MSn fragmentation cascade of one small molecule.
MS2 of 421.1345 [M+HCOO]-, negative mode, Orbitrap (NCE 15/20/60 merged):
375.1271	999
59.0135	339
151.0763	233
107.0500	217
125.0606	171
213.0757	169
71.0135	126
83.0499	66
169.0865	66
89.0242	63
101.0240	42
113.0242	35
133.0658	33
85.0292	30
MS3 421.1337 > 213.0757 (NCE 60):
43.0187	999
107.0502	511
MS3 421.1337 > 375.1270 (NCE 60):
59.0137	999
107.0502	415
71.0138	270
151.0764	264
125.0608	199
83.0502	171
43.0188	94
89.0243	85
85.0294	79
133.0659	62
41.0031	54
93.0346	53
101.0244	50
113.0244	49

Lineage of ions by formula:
C17H25O12- -(C7H12O7)-> C10H13O5-
C17H25O12- -(CH2O2)-> C16H23O10-
1. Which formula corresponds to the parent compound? C16H24O10
2. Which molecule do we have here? Mussaenosidic acid
3. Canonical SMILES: CC1(O)CCC2C(C(=O)O)=COC(OC3OC(CO)C(O)C(O)C3O)C21
